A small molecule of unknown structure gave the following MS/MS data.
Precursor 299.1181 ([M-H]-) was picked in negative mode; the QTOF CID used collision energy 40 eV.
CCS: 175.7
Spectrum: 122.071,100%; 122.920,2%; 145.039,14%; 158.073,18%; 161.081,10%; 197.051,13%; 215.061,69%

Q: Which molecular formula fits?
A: C12H20N4O3S
Q: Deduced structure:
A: COCC1(S(=O)(=O)NCc2nnc3n2CCCC3)CC1
